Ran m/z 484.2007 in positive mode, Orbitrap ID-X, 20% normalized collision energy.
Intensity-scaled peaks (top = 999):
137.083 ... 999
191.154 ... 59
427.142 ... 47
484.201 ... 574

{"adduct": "[M+H]+", "candidate_formulas": "C24H29N5O4S (-1.2 ppm), C14H33ClF3N9S2 (-1.4 ppm), C30H24F3N3 (+2.5 ppm); 126 CHNOPSFCl formulas within 5 ppm", "formula": "C24H29N5O4S", "fragments": "191.154 C12H19N2+", "groups": "amide; aniline nitrogen; sulfonamide; benzene ring; piperazine; pyrazole", "smiles": "CCOc1ccc(NS(=O)(=O)c2cc(C(=O)N3CCN(c4cccc(C)c4)C(C)C3)n[nH]2)cc1"}
